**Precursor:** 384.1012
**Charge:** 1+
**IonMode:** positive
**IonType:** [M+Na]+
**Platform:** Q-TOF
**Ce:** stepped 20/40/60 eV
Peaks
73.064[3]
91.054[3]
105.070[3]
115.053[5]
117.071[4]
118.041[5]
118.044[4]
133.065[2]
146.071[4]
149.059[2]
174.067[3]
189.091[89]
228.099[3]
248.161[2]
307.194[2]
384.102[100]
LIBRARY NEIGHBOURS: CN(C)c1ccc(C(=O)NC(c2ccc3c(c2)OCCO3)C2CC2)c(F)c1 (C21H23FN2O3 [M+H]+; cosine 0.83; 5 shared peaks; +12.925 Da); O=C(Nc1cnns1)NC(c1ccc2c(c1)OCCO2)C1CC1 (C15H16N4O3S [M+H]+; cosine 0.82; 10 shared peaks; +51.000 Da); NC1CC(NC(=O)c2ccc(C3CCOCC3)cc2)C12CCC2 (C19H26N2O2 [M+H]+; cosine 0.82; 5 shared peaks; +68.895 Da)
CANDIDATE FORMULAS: C19H17F2NO4 (-1.6 ppm), C14H20F5NO2S (-4.2 ppm), C9H18F3N7O3S (-6.7 ppm); 92 CHNOPSFCl formulas within 10 ppm
FORMULA: C19H17F2NO4
FRAGMENTS: 228.099 C12H15NNaO2+; 189.091 C12H13O2+; 146.071 C8H11NaO+; 118.041 C8H6O+; 91.054 C7H7+
RDBE: 11
SMILES: O=C(NC(c1ccc2c(c1)OCCO2)C1CC1)c1c(O)cc(F)cc1F
NAME: N-[cyclopropyl(2,3-dihydro-1,4-benzodioxin-6-yl)methyl]-2,4-difluoro-6-hydroxybenzamide
